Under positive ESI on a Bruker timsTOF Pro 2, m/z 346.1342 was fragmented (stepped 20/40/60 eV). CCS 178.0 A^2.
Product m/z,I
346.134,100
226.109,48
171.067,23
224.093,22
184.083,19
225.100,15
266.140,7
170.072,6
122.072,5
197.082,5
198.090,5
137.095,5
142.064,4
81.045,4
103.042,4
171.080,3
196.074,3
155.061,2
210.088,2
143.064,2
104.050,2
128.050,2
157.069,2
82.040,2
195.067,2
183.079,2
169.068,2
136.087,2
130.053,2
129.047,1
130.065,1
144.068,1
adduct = [M+H]+
neutral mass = 345.1259
precursor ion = C16H20N5O2S+
formula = C16H19N5O2S
rdbe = 10
smiles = CC(CS(C)(=O)=O)N(C)c1cc(-c2ccccc2)nc2ncnn12
name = N-(1-methanesulfonylpropan-2-yl)-N-methyl-5-phenyl-[1,2,4]triazolo[1,5-a]pyrimidin-7-amine
